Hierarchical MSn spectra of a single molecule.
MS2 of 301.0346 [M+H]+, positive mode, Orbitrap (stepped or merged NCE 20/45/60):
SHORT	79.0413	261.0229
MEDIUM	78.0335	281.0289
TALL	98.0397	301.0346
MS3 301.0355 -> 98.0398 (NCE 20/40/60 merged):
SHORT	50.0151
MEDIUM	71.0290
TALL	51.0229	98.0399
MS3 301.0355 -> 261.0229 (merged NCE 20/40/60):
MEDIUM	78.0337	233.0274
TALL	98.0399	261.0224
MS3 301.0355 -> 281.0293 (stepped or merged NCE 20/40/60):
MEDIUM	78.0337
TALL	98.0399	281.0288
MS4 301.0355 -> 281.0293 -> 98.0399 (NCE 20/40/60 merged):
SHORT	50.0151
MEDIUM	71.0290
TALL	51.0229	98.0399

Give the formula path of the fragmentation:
C13H9ClF3N2O+ -(F2H2)-> C13H7ClFN2O+
C13H9ClF3N2O+ -(FH)-> C13H8ClF2N2O+
{"formula": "C13H8ClF3N2O", "name": "N-[5-chloro-2-(trifluoromethyl)phenyl]isonicotinamide", "smiles": "O=C(Nc1cc(Cl)ccc1C(F)(F)F)c1ccncc1"}
